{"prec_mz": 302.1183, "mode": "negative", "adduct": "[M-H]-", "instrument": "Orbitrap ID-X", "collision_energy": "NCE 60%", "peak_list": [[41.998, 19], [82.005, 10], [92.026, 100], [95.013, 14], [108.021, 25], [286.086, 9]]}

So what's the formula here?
C20H17NO2
Which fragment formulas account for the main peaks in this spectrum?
286.086 C19H12NO2-; 92.026 C6H4O-; 41.998 CNO-
Structure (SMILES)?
COc1cccc(C(=O)Nc2cccc(-c3ccccc3)c2)c1
Can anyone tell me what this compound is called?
N-[1,1'-biphenyl]-3-yl-3-methoxybenzamide
